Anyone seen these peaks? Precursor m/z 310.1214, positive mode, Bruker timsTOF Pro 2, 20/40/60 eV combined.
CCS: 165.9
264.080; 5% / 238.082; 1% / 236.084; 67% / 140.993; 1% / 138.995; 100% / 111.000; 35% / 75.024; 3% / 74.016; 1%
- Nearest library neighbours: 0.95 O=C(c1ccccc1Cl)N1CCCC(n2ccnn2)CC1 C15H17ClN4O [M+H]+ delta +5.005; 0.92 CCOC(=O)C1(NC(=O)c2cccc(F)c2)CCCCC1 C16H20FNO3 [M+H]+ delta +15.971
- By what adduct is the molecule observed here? [M+H]+
- Neutral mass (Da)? 309.1132
- Molecular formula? C16H20ClNO3
- Which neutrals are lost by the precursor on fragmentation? C2H6O (ethanol) to 264.080
- Can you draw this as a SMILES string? CCOC(=O)C1(NC(=O)c2ccccc2Cl)CCCCC1
- Known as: ethyl 1-(2-chlorobenzamido)cyclohexane-1-carboxylate
